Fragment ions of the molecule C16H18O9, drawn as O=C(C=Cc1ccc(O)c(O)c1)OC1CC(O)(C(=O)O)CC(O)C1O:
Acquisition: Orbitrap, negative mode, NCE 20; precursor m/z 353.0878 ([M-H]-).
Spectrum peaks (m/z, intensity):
{peak 179.035 100, peak 191.056 99, peak 173.045 52, peak 353.085 33, peak 135.045 14, peak 161.025 3, peak 155.035 3}
